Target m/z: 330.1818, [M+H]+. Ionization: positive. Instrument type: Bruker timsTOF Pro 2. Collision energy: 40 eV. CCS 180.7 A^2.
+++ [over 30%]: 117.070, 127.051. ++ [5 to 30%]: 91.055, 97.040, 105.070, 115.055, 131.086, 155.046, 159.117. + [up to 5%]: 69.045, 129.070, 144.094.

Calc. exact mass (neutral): 329.1739. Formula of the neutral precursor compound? C18H23N3O3. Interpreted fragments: 131.086 C10H11+; 127.051 C5H7N2O2+; 117.070 C9H9+; 97.040 C4H5N2O+; 91.055 C7H7+. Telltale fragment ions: 91.055 = benzyl/tropylium. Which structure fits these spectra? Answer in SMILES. Cc1noc(COCC(=O)N2C(C)CC(c3ccccc3)C2C)n1.
